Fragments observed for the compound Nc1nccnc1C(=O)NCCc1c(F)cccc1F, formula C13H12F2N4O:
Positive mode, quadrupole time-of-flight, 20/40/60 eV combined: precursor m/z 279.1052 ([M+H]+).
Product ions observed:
94.041  100, 279.105  77 C13H13F2N4O+, 141.052  54 C8H7F2+, 122.036  38 C5H4N3O+, 67.029  20, 101.039  18, 121.046  12, 261.095  6 C13H11F2N4+, 75.023  5 C6H3+, 96.056  3, 158.078  3 C8H10F2N+
Ion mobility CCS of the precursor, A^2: 162.9
